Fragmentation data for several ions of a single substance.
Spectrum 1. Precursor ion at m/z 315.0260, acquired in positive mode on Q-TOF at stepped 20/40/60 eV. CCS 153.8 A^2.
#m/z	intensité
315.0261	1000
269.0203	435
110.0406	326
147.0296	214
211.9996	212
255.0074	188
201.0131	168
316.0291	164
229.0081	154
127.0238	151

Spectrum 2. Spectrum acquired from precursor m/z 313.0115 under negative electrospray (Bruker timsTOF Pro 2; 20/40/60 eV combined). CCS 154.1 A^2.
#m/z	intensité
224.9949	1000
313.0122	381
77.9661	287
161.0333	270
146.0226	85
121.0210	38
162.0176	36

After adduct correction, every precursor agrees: 314.0187 from 315.0260 as [M+H]+; 314.0188 from 313.0115 as [M-H]-.
{"formula": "C9H9F3N2O5S", "fragments": "from the [M+H]+ precursor, 269.0203 C8H8F3N2O3S+, 255.0074 C9H7N2O5S+, 229.0081 C8H6FN2O3S+, 201.0131 C7H6FN2O2S+, 110.0406 C6H5FN+", "smiles": "O=C(O)C(O)CNS(=O)(=O)c1cccnc1C(F)(F)F", "name": "(2S)-2-hydroxy-3-[2-(trifluoromethyl)pyridine-3-sulfonamido]propanoic acid"}
